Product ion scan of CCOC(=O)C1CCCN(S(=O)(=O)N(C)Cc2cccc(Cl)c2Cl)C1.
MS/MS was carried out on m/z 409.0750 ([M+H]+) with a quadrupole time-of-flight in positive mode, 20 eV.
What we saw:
# Peak m/z	abundance	Ion
158.9771	344
164.0385	79	C5H10NO3S+
192.0334	117
192.0698	119	C7H14NO3S+
220.0646	1000	C8H14NO4S+
249.0908	88	C9H17N2O4S+
363.0322	23	C14H17Cl2N2O3S+
409.0756	217	C16H23Cl2N2O4S+
